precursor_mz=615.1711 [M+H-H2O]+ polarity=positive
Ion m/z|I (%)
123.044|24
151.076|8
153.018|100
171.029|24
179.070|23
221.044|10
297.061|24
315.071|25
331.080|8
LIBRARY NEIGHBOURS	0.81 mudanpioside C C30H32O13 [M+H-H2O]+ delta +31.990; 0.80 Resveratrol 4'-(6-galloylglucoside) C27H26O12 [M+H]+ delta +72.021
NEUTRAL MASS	632.1741
CANDIDATE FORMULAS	C30H32O15 (+0.4 ppm), C21H33F4N8O4PS2 (+0.6 ppm), C32H27ClF2N6O4 (-1.0 ppm), C34H32O10S (+4.4 ppm); 536 CHNOPSFCl formulas within 5 ppm
FORMULA	C30H32O15
FRAGMENTS	315.071 C13H15O9+; 297.061 C13H13O8+; 153.018 C7H5O4+
CLASS	Lipids and lipid-like molecules > Prenol lipids
NAME	galloylpaeoniflorin
SMILES	CC12CC3(O)OC(O1)C1(COC(=O)c4ccccc4)C3CC21OC1OC(COC(=O)c2cc(O)c(O)c(O)c2)C(O)C(O)C1O
REPORTED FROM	Paeonia lactiflora, Paeonia suffruticosa, Paeonia veitchii, Paeonia tenuifolia and 1 more
INSTRUMENT	Orbitrap ID-X
COLLISION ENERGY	NCE 20
